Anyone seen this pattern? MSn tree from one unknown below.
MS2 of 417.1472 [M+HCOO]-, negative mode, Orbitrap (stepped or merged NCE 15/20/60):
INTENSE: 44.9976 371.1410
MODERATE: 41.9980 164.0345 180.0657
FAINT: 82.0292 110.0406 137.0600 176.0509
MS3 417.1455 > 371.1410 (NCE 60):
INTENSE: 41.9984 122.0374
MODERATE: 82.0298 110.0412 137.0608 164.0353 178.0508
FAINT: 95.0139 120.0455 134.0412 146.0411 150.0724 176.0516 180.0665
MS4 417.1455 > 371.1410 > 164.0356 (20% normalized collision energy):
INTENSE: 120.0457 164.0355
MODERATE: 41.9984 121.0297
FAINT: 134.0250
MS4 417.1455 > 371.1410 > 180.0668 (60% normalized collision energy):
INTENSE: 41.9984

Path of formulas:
C21H22FN2O6- -(CH2O2)-> C20H20FN2O4- -(C12H14FNO)-> C8H6NO3-
C21H22FN2O6- -(CH2O2)-> C20H20FN2O4- -(C11H10FNO)-> C9H10NO3-
Elemental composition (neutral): C20H21FN2O4
Resolved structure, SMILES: O=C(NCC1CC(=O)N(c2ccc(F)cc2)C1)c1cc(OC)cc(OC)c1
